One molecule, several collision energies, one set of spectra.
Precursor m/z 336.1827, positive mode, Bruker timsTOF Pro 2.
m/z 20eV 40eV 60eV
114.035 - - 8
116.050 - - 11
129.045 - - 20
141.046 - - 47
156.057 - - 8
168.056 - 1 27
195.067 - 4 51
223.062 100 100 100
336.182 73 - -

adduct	[M+H]+
fragments	223.062 C12H7N4O+; 195.067 C11H7N4+
formula	C19H21N5O
smiles	CC1CCCN(C(=O)c2cnn3c(-c4cccnc4)ccnc23)CC1
